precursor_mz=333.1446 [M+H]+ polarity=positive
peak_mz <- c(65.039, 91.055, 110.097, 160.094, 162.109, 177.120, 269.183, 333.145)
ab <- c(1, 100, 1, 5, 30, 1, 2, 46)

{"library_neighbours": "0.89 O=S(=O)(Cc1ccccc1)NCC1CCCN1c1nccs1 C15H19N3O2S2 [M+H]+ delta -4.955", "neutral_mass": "332.1370", "candidate_formulas": "C15H22F2N2O2S (+1.0 ppm), C23H18F2 (-1.0 ppm), C8H19F3N8OS (+5.6 ppm); 62 CHNOPSFCl formulas within 10 ppm", "formula": "C15H22F2N2O2S", "fragments": "162.109 C8H14F2N+; 160.094 C8H12F2N+; 91.055 C7H7+", "smiles": "O=S(=O)(Cc1ccccc1)NCC1CCN(CC(F)F)CC1", "name": "N-{[1-(2,2-difluoroethyl)piperidin-4-yl]methyl}-1-phenylmethanesulfonamide", "instrument": "Bruker timsTOF Pro 2", "collision_energy": "20/40/60 eV combined", "ccs": "169.6"}
